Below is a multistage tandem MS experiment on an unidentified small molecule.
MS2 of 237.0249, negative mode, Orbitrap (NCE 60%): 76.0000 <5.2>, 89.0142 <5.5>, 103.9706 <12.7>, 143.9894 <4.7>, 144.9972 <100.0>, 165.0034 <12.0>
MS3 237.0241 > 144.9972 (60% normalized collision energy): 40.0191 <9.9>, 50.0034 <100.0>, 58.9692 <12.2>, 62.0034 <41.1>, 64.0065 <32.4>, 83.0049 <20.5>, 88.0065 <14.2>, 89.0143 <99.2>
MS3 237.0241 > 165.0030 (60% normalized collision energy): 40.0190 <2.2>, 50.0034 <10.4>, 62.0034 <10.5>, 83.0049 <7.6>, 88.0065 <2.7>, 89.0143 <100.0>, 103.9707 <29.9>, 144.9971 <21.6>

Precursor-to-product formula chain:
C8H8ClF2N2O2- -(C3H5FO2)-> C5H3ClFN2-
C8H8ClF2N2O2- -(C3H4O2)-> C5H4ClF2N2-
Q: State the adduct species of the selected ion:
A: [M-H]-
Q: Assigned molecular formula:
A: C8H9ClF2N2O2
Q: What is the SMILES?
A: C(=O)(O)C(C)n1nc(C(F)F)c(Cl)c1C
Q: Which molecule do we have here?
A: 2-[4-chloro-3-(difluoromethyl)-5-methyl-1H-pyrazol-1-yl]propanoic acid
